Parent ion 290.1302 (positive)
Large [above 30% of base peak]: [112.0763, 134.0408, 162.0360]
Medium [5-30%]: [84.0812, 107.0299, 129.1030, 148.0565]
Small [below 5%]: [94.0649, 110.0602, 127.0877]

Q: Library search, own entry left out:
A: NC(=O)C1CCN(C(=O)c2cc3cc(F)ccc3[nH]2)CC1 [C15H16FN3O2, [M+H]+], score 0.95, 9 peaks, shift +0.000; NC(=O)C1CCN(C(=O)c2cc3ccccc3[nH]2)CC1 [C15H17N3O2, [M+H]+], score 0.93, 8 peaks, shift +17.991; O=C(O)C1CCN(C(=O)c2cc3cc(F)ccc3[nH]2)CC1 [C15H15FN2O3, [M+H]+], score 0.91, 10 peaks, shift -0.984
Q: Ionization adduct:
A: [M+H]+
Q: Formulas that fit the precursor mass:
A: C15H16FN3O2 (+0.9 ppm), C14H21ClFNO2 (-5.4 ppm), C15H19N3OS (-6.8 ppm), C8H21F2N5S2 (+7.9 ppm); 26 CHNOPSFCl formulas within 10 ppm
Q: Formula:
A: C15H16FN3O2
Q: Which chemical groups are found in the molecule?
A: amide; benzene ring; indole; piperidine; aryl fluoride
Q: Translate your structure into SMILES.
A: C1CC(C(N)=O)CCN1C(=O)c1cc2c(F)cccc2[nH]1
Q: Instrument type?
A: Bruker timsTOF Pro 2
Q: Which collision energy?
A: 40 eV
Q: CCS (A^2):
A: 165.5
